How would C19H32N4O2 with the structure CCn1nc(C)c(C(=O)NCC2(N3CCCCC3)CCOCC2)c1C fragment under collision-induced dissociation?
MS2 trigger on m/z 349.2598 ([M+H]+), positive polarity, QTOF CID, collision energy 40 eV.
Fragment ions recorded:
<peak_list>
<ion Mz="264.1716" intensity="5"/>
<ion Mz="151.0876" intensity="100"/>
<ion Mz="123.0563" intensity="11"/>
<ion Mz="86.0971" intensity="5"/>
</peak_list>
